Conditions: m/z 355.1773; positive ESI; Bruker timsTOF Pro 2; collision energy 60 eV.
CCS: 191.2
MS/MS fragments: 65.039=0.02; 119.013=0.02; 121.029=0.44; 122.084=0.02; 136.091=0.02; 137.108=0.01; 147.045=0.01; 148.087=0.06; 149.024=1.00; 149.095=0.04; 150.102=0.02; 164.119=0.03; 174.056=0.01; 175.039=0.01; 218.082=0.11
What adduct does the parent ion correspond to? [M+H]+. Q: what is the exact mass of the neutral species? 354.1692. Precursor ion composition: C19H23N4O3+. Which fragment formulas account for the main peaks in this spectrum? 218.082 C12H12NO3+, 149.024 C8H5O3+, 148.087 C8H10N3+, 121.029 C7H5O2+. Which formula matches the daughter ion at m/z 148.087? C8H10N3+. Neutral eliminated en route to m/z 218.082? C7H11N3. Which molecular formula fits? C19H22N4O3. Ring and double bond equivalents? 11. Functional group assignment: amide; aniline nitrogen; benzene ring; piperazine; pyrimidine. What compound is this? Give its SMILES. CC(C)c1cc(N2CCN(C(=O)c3ccc4c(c3)OCO4)CC2)ncn1.
